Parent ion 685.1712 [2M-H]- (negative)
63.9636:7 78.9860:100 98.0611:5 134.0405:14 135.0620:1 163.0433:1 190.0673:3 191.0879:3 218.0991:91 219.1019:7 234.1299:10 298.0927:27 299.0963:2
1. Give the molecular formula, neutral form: C15H18FNO5S
2. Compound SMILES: CS(=O)(=O)Cc1ccc(F)cc1CNC(=O)C1(C(=O)O)CCC1
3. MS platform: Bruker timsTOF Pro 2
4. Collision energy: 60 eV
5. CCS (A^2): 241.5
